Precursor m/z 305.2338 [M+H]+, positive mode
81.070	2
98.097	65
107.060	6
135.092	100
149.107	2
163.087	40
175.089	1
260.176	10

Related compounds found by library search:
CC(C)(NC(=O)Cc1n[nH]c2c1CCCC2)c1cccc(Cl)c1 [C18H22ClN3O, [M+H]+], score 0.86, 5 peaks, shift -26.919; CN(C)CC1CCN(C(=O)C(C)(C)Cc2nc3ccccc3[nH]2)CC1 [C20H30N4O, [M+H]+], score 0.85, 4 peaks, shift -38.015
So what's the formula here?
C17H28N4O
Formula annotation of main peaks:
163.087 C9H11N2O+; 135.092 C8H11N2+; 98.097 C6H12N+
Molecular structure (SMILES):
CN(C)C1CCCN(C(=O)Cc2cnn3c2CCCC3)CC1
Instrument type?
Bruker timsTOF Pro 2
Which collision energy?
40 eV
Collision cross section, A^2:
167.9
